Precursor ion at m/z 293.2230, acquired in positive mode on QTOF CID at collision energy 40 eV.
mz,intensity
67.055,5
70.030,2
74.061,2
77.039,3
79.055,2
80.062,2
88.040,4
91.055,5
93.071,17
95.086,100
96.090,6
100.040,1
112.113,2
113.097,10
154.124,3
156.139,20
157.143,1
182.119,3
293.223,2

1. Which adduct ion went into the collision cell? [M+H]+
2. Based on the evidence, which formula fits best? C17H28N2O2
3. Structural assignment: N(C(=O)N1CCOC2(CCCCC2)C1)C(C1CC1)C1CC1
